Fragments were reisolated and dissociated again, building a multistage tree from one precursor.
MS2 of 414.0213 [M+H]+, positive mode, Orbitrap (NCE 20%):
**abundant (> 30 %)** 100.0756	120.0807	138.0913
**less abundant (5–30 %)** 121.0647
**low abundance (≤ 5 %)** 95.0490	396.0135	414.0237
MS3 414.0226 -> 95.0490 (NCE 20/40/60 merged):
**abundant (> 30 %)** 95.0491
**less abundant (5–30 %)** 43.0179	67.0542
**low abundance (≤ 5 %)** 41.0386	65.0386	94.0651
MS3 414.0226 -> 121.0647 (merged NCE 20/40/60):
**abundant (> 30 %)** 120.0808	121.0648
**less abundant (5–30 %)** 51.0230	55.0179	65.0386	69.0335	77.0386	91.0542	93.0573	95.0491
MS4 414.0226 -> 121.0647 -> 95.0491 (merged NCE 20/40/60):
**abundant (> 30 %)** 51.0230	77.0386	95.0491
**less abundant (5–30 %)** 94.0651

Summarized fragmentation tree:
C16H18BrClN3O3+ -(C10H11BrClN3O2)-> C6H7O+
C16H18BrClN3O3+ -(C8H9BrClN3O2)-> C8H9O+ -(C2H2)-> C6H7O+
Q: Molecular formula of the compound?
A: C16H17BrClN3O3
Q: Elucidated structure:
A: O=C(CC1NCCCC1O)Cn1cnc2cc(Br)c(Cl)cc2c1=O
Q: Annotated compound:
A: Halofuginone
Q: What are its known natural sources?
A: Hydrangea febrifuga
